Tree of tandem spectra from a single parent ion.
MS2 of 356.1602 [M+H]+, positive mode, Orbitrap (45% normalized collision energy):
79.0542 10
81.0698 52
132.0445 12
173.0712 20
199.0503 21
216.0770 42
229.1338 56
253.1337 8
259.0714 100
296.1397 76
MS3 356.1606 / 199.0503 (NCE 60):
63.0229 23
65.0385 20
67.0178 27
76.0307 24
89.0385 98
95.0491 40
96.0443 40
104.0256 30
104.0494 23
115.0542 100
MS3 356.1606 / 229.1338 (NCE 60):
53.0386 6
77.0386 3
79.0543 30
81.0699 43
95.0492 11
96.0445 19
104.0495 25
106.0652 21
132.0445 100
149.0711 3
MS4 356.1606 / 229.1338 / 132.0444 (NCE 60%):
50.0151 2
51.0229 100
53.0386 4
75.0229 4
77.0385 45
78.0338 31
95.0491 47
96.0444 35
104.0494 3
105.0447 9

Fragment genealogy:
C19H22N3O4+, minus C8H15NO2 gives C11H7N2O2+
1. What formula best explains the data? C19H21N3O4
2. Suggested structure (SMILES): C12CCC(CC1)N2C(=O)c1ccc(-n2[nH]c(CC(=O)OC)cc2=O)cc1
